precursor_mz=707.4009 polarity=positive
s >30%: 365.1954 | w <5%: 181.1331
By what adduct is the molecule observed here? [2M+Na]+
Best-fit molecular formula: C19H26N4O2
SMILES: COC1CC(CN(C)C(=O)Cc2cnn(-c3ccccc3)c2)N(C)C1
Instrument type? Bruker timsTOF Pro 2
Collision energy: stepped 20/40/60 eV
Collision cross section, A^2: 251.9
